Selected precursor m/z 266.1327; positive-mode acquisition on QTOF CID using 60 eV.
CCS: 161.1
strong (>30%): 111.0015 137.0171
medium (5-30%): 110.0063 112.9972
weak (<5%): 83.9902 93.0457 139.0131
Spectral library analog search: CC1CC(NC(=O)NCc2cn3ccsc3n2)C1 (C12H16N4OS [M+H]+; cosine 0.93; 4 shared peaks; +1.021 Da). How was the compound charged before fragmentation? [M+H]+. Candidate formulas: C13H19N3OS (+2.0 ppm), C11H24NO2PS (-4.2 ppm), C14H20NO2P (+8.5 ppm); 15 CHNOPSFCl formulas within 10 ppm. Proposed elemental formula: C13H19N3OS. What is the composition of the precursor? C13H20N3OS+. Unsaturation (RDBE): 6. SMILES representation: OCCCCN(Cc1cn2ccsc2n1)C1CC1. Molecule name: 4-[cyclopropyl({imidazo[2,1-b][1,3]thiazol-6-yl}methyl)amino]butan-1-ol.
